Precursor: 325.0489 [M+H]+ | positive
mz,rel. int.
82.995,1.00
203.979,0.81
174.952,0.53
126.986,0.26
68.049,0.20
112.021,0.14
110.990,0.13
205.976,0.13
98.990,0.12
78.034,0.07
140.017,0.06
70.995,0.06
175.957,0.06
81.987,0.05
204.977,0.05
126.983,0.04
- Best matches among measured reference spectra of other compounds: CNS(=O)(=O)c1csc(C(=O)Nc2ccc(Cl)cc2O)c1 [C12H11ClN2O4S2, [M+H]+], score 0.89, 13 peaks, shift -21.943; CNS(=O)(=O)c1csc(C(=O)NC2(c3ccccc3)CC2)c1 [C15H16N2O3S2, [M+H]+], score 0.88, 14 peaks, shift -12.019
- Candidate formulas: C11H14F2N2O3S2 (+0.7 ppm), C15H9N4O3P (+1.2 ppm), C7H15Cl2FN4O5 (+3.9 ppm), C10H10F6O5 (-5.0 ppm); 108 CHNOPSFCl formulas within 10 ppm
- What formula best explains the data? C11H14F2N2O3S2
- Structural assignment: CNS(=O)(=O)c1csc(C(=O)N(CC(F)F)C2CC2)c1
- Instrument: Bruker timsTOF Pro 2
- Energy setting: 40 eV
- CCS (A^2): 167.7
